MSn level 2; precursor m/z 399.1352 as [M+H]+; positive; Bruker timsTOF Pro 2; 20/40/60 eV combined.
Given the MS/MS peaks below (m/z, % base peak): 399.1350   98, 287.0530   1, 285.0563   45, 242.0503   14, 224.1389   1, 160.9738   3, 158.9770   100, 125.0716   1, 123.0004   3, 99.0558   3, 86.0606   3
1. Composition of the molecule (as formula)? C18H24Cl2N4O2
2. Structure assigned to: N-{1-[(3,4-dichlorophenyl)methyl]piperidin-4-yl}-5-oxo-1,4-diazepane-1-carboxamide
3. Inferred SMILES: O=C1CCN(C(=O)NC2CCN(Cc3ccc(Cl)c(Cl)c3)CC2)CCN1
